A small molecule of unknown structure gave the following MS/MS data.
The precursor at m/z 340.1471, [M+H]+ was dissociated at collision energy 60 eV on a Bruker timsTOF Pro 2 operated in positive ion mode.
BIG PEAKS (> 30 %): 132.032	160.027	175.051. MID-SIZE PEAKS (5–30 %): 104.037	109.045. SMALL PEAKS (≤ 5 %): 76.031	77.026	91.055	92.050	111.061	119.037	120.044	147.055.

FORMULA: C16H19F2N3O3
SMILES: COc1cccn2ncc(C(=O)NCC3(O)CCC(F)(F)CC3)c12
